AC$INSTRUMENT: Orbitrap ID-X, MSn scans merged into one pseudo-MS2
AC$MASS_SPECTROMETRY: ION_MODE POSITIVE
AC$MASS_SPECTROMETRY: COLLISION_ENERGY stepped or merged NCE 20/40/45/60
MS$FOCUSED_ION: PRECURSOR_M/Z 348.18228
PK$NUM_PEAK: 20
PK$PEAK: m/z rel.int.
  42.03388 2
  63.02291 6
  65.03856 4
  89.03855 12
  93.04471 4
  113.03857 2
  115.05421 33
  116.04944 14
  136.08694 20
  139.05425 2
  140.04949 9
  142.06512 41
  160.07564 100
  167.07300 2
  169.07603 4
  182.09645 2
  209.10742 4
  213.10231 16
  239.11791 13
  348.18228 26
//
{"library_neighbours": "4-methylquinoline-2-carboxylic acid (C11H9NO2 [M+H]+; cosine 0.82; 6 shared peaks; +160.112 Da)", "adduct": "[M+H]+", "neutral_mass": "347.1746", "candidate_formulas": "C12H23ClFN9 (+0.3 ppm), C20H21N5O (+1.1 ppm), C13H27F2NO7 (-1.6 ppm); 23 CHNOPSFCl formulas within 5 ppm", "formula": "C20H21N5O", "fragments": "213.10231 C13H13N2O+; 142.06512 C10H8N+; 136.08694 C7H10N3+", "groups": "amide, benzene ring, pyridine, piperazine, pyrimidine", "smiles": "Cc1ccc2nc(C(=O)N3CCN(c4ccnc(C)n4)CC3)ccc2c1"}
